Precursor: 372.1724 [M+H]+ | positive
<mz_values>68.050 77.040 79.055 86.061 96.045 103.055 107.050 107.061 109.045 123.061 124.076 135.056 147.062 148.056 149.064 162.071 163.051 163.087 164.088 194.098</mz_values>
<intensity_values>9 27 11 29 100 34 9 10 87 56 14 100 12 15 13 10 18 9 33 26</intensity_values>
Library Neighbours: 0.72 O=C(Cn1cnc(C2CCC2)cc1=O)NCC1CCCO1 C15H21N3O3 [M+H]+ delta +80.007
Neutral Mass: 371.1645
Formula: C20H22FN3O3
Diagnostic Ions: 109.045 = fluorobenzyl
Smiles: O=C(Cn1cnc(C2CCC2)cc1=O)N1CCOC(c2ccc(F)cc2)C1
Name: 6-cyclobutyl-3-{2-[2-(4-fluorophenyl)morpholin-4-yl]-2-oxoethyl}-3,4-dihydropyrimidin-4-one
Instrument: Bruker timsTOF Pro 2
Collision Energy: 60 eV
Ccs: 195.8
